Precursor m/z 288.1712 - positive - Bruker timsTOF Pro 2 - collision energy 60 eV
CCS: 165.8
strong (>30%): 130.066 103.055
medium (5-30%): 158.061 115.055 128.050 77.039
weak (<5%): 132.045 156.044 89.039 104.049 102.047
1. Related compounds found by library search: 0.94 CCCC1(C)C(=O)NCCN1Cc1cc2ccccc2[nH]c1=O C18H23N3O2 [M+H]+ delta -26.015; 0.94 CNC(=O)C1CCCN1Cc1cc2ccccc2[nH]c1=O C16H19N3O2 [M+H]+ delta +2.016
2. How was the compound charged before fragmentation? [M+H]+
3. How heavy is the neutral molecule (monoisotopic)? 287.1634
4. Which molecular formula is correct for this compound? C16H21N3O2
5. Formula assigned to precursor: C16H22N3O2+
6. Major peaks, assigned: 158.061 C10H8NO+, 156.044 C10H6NO+, 130.066 C9H8N+, 128.050 C9H6N+, 77.039 C6H5+
7. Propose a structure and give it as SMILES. O=c1[nH]c2ccccc2cc1CN(CC(N)=O)C(C)(C)C
